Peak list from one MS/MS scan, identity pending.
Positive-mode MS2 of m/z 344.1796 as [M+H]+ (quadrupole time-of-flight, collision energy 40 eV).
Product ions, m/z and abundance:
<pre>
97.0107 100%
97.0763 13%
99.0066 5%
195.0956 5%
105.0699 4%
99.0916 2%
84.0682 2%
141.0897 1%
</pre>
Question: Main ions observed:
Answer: 195.0956 C10H15N2S+; 105.0699 C8H9+; 97.0763 C5H9N2+; 97.0107 C5H5S+
Question: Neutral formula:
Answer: C19H25N3OS
Question: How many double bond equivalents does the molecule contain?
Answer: 9
Question: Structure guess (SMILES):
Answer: s1cccc1CN1CCN(CC(=O)NCc2ccc(C)cc2)CC1
